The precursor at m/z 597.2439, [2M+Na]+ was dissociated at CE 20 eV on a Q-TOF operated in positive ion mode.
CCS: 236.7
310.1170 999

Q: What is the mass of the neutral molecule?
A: 287.1270
Q: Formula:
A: C15H17N3O3
